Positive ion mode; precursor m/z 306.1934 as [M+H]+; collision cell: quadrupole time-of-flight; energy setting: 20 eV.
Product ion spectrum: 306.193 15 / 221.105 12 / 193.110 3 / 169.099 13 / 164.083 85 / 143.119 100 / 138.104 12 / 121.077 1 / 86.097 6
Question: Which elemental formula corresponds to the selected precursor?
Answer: C15H24N5O2+
Question: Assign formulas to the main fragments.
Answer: 221.105 C10H13N4O2+; 193.110 C9H13N4O+; 169.099 C8H13N2O2+; 164.083 C8H10N3O+; 143.119 C7H15N2O+; 138.104 C7H12N3+; 86.097 C5H12N+
Question: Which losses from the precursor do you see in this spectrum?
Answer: C5H11N (piperidine) to 221.105
Question: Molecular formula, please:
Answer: C15H23N5O2
Question: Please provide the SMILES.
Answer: O=C(NCC(=O)N1CCCCC1)NC1CCc2[nH]cnc2C1
Question: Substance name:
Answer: 1-[2-oxo-2-(piperidin-1-yl)ethyl]-3-(4,5,6,7-tetrahydro-1H-1,3-benzodiazol-5-yl)urea
